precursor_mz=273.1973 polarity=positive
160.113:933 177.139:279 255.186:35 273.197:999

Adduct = [M+H]+
Candidate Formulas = C14H25FN2O2 (+0.1 ppm), C15H29O2P (-1.8 ppm), C16H29ClO (-2.5 ppm), C17H24N2O (+4.3 ppm); 8 CHNOPSFCl formulas within 10 ppm
Formula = C17H24N2O
Neutral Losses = H2O (water) to 255.186
Smiles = O=C(NC(c1ccccn1)C1CCCC1)C1CCCC1
Instrument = Bruker timsTOF Pro 2
Collision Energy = 20 eV
Ccs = 167.9
